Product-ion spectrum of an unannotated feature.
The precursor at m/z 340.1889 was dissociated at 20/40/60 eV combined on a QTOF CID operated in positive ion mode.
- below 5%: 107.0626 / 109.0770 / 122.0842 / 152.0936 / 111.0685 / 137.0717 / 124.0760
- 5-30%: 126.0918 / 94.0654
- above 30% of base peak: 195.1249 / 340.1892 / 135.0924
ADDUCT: [M+H]+
NEUTRAL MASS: 339.1808
PRECURSOR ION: C17H22N7O+
FRAGMENTS: 195.1249 C9H15N4O+, 107.0626 C6H7N2+, 94.0654 C6H8N+
FORMULA: C17H21N7O
RDBE: 11
GROUPS: methoxy, tertiary amine, benzene ring, pyrrolidine
SMILES: COC1CN(Cc2ncnn2-c2ccccc2)CC1c1cn(C)nn1
NAME: 5-{[(3S,4S)-3-methoxy-4-(1-methyl-1H-1,2,3-triazol-4-yl)pyrrolidin-1-yl]methyl}-1-phenyl-1H-1,2,4-triazole
